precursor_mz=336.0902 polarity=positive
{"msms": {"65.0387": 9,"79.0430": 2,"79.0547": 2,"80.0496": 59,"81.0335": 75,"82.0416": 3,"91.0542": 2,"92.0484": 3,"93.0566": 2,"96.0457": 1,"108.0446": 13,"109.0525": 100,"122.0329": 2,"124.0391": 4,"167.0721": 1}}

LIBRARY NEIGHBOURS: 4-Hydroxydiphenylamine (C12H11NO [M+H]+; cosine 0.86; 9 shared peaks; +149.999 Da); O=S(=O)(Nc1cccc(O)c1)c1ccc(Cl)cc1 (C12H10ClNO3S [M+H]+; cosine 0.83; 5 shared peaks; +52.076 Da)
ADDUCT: [M+H]+
FORMULA: C16H17NO5S
PRECURSOR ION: C16H18NO5S+
FRAGMENTS: 109.0525 C6H7NO+, 108.0446 C6H6NO+, 80.0496 C5H6N+
SMILES: c1(NS(=O)(=O)c2ccc(C(=O)O)cc2)cccc(OCCC)c1
INSTRUMENT: Bruker timsTOF Pro 2
COLLISION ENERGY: 60 eV
CCS: 180.8
